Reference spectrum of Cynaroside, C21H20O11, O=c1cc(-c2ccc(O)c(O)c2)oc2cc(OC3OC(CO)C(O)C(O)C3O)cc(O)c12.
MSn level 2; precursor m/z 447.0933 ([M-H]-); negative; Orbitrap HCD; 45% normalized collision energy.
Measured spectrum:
284.031:0.50
285.039:1.00
